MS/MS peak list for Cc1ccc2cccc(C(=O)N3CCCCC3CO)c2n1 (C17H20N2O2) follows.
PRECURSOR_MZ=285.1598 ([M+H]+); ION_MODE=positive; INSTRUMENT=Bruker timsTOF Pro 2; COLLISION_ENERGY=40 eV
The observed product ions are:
strong (>30%): 170.061 [C11H8NO+]
medium (5-30%): 267.150 [C17H19N2O+] 142.066 [C10H8N+] 115.055
weak (<5%): 98.097 [C6H12N+]
CCS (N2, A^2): 165.1
